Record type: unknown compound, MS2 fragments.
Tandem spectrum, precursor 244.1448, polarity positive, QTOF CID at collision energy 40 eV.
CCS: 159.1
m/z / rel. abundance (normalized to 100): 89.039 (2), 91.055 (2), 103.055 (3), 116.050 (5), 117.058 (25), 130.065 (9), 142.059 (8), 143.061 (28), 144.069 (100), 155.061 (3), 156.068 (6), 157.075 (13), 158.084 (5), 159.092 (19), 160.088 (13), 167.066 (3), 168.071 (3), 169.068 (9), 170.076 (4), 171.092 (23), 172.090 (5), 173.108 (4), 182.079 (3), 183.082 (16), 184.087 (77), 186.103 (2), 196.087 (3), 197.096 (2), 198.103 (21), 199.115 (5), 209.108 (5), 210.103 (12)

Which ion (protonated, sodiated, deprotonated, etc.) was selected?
[M+H]+
Annotated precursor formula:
C14H18N3O+
m/z 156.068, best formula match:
C10H8N2+
Product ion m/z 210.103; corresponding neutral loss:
CH6O
Candidate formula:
C14H17N3O
Detected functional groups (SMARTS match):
alcohol; benzene ring; pyrimidine
Which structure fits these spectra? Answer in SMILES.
Cc1ccc2ncnc(NC3(C(C)O)CC3)c2c1
Exam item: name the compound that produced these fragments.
1-{1-[(6-methylquinazolin-4-yl)amino]cyclopropyl}ethan-1-ol
